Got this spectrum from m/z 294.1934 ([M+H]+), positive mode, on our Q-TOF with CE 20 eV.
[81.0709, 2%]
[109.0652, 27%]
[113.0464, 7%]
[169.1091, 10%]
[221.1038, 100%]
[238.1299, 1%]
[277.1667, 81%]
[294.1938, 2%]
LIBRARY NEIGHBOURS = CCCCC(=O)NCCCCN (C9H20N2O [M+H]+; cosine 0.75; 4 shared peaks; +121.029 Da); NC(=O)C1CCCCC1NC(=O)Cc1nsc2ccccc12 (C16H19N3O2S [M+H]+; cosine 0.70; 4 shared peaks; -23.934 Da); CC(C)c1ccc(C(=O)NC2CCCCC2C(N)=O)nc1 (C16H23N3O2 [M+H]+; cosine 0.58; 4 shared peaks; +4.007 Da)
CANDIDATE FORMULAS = C11H24FN5O3 (-0.7 ppm), C14H23N5O2 (+3.2 ppm), C13H27NO6 (+7.8 ppm), C11H27N5O2S (-8.3 ppm), C9H21F2N9 (-9.1 ppm); 9 CHNOPSFCl formulas within 10 ppm
FORMULA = C14H23N5O2
PRECURSOR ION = C14H24N5O2+
FRAGMENTS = 277.1667 C14H21N4O2+; 221.1038 C10H13N4O2+; 169.1091 C7H13N4O+; 113.0464 C3H5N4O+; 109.0652 C7H9O+
NEUTRAL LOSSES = H3N (ammonia) to 277.1667
GROUPS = amide
SMILES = CC(C)(C)n1cnc(C(=O)NC2CCCCC2C(N)=O)n1
NAME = 1-tert-butyl-N-(2-carbamoylcyclohexyl)-1H-1,2,4-triazole-3-carboxamide
